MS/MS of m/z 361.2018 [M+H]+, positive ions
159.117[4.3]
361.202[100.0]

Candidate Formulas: C22H24N4O (-1.4 ppm), C9H29ClN10OS (+2.8 ppm), C11H26F2N6O5 (+3.5 ppm); 25 CHNOPSFCl formulas within 5 ppm
Formula: C22H24N4O
Precursor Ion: C22H25N4O+
Smiles: Cc1c(C(=O)NC(C)c2ccc3c(c2)CCCC3)cnn1-c1ccncc1
Instrument: Orbitrap ID-X
Collision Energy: NCE 20
